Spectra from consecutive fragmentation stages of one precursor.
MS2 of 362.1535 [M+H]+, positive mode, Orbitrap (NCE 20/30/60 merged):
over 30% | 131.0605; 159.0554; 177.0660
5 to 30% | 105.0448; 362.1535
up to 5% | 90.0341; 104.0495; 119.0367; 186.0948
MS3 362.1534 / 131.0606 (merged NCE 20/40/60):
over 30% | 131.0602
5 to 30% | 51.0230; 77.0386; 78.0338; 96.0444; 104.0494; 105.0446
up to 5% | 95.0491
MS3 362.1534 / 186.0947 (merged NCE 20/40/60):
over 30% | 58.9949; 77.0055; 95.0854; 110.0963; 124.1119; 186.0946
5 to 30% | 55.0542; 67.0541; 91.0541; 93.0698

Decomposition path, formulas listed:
C18H24N3O3S+, minus C10H17NO3S gives C8H7N2+
C18H24N3O3S+, minus C9H8N2O2 gives C9H16NOS+
{"formula": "C18H23N3O3S", "smiles": "Cc1nc(C(=O)N2CCS(=O)(=O)C3(CCCCC3)C2)c2ccccn12"}
